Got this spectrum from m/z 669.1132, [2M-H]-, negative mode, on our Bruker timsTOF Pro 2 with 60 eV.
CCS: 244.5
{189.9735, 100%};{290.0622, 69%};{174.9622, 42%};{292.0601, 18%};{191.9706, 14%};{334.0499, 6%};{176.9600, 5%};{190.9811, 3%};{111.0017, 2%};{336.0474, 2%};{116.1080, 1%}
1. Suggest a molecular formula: C13H18ClNO5S
2. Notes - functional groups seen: carboxylic acid; alcohol; sulfonamide; benzene ring; aryl chloride
3. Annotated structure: CC(C)C(C)(O)CNS(=O)(=O)c1cc(Cl)cc(C(=O)O)c1
